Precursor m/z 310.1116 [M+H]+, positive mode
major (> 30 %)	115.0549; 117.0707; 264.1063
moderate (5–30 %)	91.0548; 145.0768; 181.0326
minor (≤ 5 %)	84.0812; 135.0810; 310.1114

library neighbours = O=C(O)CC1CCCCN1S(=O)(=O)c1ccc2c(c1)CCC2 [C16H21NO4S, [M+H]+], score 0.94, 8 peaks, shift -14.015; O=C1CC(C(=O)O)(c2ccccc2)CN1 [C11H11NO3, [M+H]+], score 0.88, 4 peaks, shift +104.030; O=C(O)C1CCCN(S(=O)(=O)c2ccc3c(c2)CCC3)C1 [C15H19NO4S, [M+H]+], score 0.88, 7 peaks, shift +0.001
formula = C15H19NO4S
groups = carboxylic acid; sulfonamide; benzene ring; pyrrolidine
smiles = CC1CCN(S(=O)(=O)c2ccc3c(c2)CCC3)C1C(=O)O
instrument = Bruker timsTOF Pro 2
collision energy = 20/40/60 eV combined
ccs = 167.1
